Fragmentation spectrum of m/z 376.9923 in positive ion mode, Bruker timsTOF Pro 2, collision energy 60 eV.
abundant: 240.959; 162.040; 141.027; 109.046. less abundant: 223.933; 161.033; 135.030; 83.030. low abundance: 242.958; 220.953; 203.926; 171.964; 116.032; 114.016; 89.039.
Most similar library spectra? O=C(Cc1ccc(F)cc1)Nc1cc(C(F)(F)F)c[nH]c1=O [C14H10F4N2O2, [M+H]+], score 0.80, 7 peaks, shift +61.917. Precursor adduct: [M+H]+. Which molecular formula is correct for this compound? C14H9BrF4N2O. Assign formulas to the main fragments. 162.040 C6H5F3N2+. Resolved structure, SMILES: O=C(Cc1ccccc1F)Nc1ncc(C(F)(F)F)cc1Br.
